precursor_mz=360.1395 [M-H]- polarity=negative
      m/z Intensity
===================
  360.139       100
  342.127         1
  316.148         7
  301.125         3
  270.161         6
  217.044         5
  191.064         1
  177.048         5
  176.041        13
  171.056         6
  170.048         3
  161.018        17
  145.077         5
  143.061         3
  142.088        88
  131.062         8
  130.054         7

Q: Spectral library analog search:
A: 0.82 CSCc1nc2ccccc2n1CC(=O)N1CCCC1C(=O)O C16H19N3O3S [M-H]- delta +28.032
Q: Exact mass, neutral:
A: 361.1460
Q: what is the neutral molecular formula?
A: C18H23N3O3S
Q: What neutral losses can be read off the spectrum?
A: CO2 (carbon dioxide) to 316.148
Q: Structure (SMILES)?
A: CSCc1nc2ccccc2n1CC(=O)NC1(C(=O)O)CCCCC1
Q: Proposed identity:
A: 1-(2-{2-[(methylsulfanyl)methyl]-1H-1,3-benzodiazol-1-yl}acetamido)cyclohexane-1-carboxylic acid
Q: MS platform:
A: Bruker timsTOF Pro 2
Q: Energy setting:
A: stepped 20/40/60 eV
Q: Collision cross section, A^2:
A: 191.8
